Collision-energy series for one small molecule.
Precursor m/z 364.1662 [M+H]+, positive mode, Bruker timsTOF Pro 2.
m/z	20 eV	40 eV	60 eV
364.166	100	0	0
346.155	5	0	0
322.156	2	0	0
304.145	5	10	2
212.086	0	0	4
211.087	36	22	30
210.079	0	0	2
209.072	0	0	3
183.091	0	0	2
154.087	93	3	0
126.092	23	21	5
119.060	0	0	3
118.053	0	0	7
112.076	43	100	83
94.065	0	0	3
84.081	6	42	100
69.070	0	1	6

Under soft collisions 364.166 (C21H22N3O3+) leads; under hard collisions 84.081 (C5H10N+) leads.
Question: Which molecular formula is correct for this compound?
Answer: C21H21N3O3
Question: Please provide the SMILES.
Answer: CC(=O)N1CCCC(C(=O)Nc2ccc(-c3nc4ccccc4o3)cc2)C1
